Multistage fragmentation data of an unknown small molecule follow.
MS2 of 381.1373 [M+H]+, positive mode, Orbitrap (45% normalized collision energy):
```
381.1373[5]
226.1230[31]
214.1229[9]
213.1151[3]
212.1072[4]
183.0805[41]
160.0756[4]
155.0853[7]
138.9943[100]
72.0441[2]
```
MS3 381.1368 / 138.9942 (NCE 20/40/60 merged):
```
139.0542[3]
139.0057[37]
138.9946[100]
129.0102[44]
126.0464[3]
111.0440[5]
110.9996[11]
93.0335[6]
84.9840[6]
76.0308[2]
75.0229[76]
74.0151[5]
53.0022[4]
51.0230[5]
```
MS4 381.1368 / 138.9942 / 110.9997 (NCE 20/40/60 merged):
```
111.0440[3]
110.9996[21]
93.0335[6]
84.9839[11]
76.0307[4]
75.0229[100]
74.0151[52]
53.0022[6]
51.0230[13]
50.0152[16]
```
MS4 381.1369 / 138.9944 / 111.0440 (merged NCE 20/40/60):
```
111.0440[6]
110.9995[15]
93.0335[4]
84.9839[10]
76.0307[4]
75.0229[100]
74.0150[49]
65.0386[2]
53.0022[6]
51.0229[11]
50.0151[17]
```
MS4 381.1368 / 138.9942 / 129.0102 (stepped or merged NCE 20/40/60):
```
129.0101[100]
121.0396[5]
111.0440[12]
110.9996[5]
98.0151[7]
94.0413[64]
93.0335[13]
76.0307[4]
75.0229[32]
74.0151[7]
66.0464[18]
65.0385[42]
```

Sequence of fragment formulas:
C22H22ClN2O2+, minus C15H18N2O gives C7H4ClO+, minus CO gives C6H4Cl+
formula: C22H21ClN2O2
class: Benzoyl derivatives
smiles: O=C(c1ccc(Cl)cc1)N1CCC(=Cc2ccc(C3=NCCO3)cc2)CC1
